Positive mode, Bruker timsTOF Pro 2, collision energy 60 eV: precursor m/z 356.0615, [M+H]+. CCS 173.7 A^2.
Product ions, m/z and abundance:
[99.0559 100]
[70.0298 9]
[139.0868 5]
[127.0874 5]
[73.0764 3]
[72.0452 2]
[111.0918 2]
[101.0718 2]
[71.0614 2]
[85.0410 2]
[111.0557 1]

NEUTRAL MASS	355.0532
FRAGMENTS	139.0868 C7H11N2O+, 127.0874 C6H11N2O+, 99.0559 C4H7N2O+, 73.0764 C3H9N2+, 70.0298 C3H4NO+
FORMULA	C14H18BrN3O3
RDBE	7
SMILES	CC(CNC(=O)N1CCNC(=O)C1)Oc1ccccc1Br
